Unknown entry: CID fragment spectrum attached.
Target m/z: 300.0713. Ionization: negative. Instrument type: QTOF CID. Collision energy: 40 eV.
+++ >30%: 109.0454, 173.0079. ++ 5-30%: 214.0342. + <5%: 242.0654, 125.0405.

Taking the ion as [M-H]-, the neutral mass is 300.0713 + 1.0073 = 301.0786 Da.
10 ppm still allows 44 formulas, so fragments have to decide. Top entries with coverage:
C11H10F3N5O2 -0.3 ppm, 100%
C13H16FNO4S +0.6 ppm, 100%
C14H9F2N5O +3.5 ppm, 100%
Fragment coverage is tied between C13H16FNO4S and C11H10F3N5O2; the assignment is C13H16FNO4S (+0.6 ppm, RDBE 6).
Fragment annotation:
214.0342 C9H9FNO2S-, loss of C4H6O2
173.0079 C7H6FO2S-, loss of C6H9NO2
109.0454 C7H6F-, loss of C6H9NO4S
Match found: C13H16FNO4S / Cc1cc(S(=O)(=O)N(CC(=O)O)C2CCC2)ccc1F
